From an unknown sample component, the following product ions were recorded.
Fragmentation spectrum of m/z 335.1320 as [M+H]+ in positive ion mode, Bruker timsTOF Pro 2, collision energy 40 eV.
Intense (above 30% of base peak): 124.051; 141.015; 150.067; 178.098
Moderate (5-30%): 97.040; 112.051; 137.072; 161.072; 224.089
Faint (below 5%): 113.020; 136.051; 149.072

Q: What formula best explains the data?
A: C16H16F2N4O2
Q: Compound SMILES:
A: O=C(NC1CCCN(c2ncc[nH]c2=O)C1)c1cccc(F)c1F
Q: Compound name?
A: 2,3-difluoro-N-[1-(3-oxo-3,4-dihydropyrazin-2-yl)piperidin-3-yl]benzamide
